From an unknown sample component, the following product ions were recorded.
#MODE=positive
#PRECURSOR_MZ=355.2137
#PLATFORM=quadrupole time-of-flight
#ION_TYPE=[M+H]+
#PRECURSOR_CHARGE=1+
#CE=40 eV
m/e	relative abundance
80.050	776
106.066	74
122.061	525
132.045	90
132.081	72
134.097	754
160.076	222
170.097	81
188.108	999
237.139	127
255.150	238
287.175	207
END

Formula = C20H26N4O2
Smiles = COC1CC(c2ncc[nH]2)N(CCC(=O)N2CCCc3ccccc32)C1
